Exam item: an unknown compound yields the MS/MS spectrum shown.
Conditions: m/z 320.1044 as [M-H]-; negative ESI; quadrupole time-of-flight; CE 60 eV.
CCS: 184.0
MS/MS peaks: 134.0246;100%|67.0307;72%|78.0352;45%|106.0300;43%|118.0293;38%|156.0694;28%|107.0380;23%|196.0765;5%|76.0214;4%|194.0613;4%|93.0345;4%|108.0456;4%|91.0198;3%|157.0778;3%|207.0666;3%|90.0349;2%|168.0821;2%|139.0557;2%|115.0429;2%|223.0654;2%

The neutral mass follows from [M-H]- as 320.1044 + 1.0073 = 321.1117 Da.
Candidates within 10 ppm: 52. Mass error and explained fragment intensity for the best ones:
C18H15N3O3 +1.0 ppm, 99%
C15H16FN3O4 -2.5 ppm, 99%
C12H16N7O2P +4.3 ppm, 99%
C11H12FN9O2 +5.8 ppm, 99%
Tie-break: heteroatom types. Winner C18H15N3O3 (+1.0 ppm, RDBE 13); runner-up C15H16FN3O4 needs more element kinds.
Given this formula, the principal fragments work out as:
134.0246 C7H4NO2-, loss of C11H10N2O
118.0293 C7H4NO-, loss of C11H10N2O2
106.0300 C6H4NO-, loss of C12H10N2O2
78.0352 C5H4N-, loss of C13H10N2O3
67.0307 C3H3N2-, loss of C15H11NO3
Identified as N-(1,3-dioxaindan-5-yl)-4-[(1H-imidazol-1-yl)methyl]benzamide (C18H15N3O3); SMILES: O=C(Nc1ccc2c(c1)OCO2)c1ccc(Cn2ccnc2)cc1
